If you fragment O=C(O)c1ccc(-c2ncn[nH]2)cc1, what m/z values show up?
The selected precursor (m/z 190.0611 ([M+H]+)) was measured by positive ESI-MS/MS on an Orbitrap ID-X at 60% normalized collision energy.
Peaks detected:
<p m="43.0292" h="21"/>
<p m="65.0387" h="50"/>
<p m="77.0388" h="32"/> C6H5+
<p m="91.0545" h="16"/>
<p m="92.0498" h="18"/>
<p m="95.0494" h="81"/> C6H7O+
<p m="104.0499" h="100"/>
<p m="105.0452" h="13"/>
<p m="117.0452" h="10"/>
<p m="119.0609" h="21"/>
<p m="144.0563" h="14"/> C8H6N3+
<p m="148.0400" h="11"/>
